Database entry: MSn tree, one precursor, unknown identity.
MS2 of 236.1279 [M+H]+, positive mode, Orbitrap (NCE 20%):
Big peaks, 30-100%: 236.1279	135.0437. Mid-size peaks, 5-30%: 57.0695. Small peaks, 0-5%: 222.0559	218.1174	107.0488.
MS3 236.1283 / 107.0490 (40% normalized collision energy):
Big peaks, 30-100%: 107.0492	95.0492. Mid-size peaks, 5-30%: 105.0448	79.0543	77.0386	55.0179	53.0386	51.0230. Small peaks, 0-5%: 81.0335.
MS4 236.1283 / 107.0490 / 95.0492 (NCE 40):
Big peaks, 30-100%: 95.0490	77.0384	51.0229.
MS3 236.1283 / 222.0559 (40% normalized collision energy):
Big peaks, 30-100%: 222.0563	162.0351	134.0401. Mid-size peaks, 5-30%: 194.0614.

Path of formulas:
C13H18NO3+, minus C6H11NO2 gives C7H7O+, minus C gives C6H7O+
So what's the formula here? C13H17NO3. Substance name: 4-[(2,2-DIMETHYLPROPANAMIDO)METHYL]BENZOIC ACID. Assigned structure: CC(C)(C)C(=O)NCc1ccc(C(=O)O)cc1.
